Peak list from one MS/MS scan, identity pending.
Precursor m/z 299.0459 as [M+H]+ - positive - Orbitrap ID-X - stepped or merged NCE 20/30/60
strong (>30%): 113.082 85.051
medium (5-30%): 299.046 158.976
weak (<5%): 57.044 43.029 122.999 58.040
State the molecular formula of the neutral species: C12H12Cl2N4O
Best-matching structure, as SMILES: CCn1cnnc1NC(=O)Cc1ccc(Cl)c(Cl)c1
